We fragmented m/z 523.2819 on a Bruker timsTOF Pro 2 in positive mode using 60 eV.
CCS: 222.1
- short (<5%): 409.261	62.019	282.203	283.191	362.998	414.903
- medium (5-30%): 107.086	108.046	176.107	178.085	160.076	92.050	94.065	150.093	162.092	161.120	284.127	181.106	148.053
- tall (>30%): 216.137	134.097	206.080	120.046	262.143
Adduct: [2M+H]+
Formula: C15H19NO3
Fragments: 262.143 C15H20NO3+, 176.107 C11H14NO+, 160.076 C10H10NO+, 134.097 C9H12N+, 120.046 C7H6NO+, 107.086 C8H11+, 94.065 C6H8N+, 92.050 C6H6N+
Smiles: OC(=O)C(C)(C)c1ccc(NC(=O)C2CC2C)cc1
